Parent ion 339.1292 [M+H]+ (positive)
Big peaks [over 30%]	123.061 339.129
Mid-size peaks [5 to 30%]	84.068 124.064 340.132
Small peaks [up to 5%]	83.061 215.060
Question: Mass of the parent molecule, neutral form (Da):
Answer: 338.1213
Question: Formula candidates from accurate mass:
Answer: C7H21ClF2N8OS (+1.1 ppm), C15H19FN4O2S (+1.9 ppm), C20H16F2N2O (-3.4 ppm), C12H23ClF4N2S (+3.7 ppm), C18H18N4OS (+5.3 ppm); 73 CHNOPSFCl formulas within 10 ppm
Question: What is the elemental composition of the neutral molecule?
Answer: C15H19FN4O2S
Question: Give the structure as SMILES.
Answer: Cc1cc(CN2CCN(S(=O)(=O)c3cc[nH]n3)CC2)ccc1F
Question: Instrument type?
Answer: Bruker timsTOF Pro 2
Question: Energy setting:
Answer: 20 eV
Question: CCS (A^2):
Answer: 176.1
